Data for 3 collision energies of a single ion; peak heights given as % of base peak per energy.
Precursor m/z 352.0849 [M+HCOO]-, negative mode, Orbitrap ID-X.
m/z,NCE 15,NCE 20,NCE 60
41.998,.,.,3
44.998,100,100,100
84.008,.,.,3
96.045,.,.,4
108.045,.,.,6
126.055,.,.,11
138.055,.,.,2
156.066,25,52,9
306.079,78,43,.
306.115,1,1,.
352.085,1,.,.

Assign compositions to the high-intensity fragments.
306.079 C15H16NO4S-, 126.055 C6H8NO2-
What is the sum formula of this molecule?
C15H17NO4S
Structure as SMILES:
c1cc(C(O)CNC(=O)C2CCOC2)oc1-c1cccs1
Compound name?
N-{2-hydroxy-2-[5-(thiophen-2-yl)furan-2-yl]ethyl}oxolane-3-carboxamide
